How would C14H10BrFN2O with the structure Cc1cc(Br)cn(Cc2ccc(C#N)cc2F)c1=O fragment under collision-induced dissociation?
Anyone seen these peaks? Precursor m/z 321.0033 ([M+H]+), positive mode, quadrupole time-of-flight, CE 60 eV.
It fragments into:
strong (>30%): 107.030 [C7H4F+] 134.041 [C8H5FN+]
medium (5-30%): 108.025
weak (<5%): 83.030 114.034
CCS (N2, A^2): 164.7
